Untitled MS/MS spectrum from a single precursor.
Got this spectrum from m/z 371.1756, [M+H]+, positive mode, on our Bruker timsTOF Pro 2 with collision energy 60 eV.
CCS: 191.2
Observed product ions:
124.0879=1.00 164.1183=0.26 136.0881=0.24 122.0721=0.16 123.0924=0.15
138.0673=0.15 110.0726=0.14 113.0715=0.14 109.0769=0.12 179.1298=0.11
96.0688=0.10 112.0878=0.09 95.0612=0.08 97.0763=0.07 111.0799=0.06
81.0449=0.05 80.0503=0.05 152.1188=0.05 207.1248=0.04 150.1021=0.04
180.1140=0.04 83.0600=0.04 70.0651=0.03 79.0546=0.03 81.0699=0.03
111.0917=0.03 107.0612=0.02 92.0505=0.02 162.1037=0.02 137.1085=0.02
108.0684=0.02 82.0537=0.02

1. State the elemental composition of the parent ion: C16H27N4O4S+
2. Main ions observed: 164.1183 C9H14N3+; 136.0881 C7H10N3+; 124.0879 C6H10N3+; 123.0924 C7H11N2+; 122.0721 C6H8N3+
3. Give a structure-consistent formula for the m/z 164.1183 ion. C9H14N3+
4. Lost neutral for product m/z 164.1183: C7H13NO4S
5. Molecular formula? C16H26N4O4S
6. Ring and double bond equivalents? 6
7. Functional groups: lactam, sulfonamide, pyrazole
8. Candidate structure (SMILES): Cc1cc(N2CCCC(NS(=O)(=O)CC3CCOCC3)C2=O)n(C)n1
